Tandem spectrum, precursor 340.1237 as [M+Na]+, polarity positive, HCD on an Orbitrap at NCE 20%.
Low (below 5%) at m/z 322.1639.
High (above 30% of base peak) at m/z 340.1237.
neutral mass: 317.1351
formula: C14H18F3N3O2
rdbe: 6
